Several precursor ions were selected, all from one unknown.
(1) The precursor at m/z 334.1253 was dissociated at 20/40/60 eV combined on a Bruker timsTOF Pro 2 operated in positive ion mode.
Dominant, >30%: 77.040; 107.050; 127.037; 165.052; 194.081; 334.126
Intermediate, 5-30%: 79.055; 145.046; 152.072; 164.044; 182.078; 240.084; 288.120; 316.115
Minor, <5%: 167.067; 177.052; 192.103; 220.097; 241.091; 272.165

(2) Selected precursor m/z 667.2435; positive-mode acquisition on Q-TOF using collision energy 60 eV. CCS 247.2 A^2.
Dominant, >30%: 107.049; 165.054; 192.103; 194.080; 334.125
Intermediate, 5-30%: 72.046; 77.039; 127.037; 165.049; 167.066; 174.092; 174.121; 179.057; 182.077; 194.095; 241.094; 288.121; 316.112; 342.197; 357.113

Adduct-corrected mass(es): 333.1180 from 334.1253 as [M+H]+, 333.1181 from 667.2435 as [2M+H]+.
formula: C18H17F2NO3
fragments: from the [2M+H]+ precursor, 334.125 C18H18F2NO3+, 194.080 C10H12NO3+, 182.077 C10H10F2N+, 107.049 C7H7O+, 72.046 C3H6NO+
smiles: O=C(COc1ccccc1)N1CC(O)CC1c1ccc(F)c(F)c1
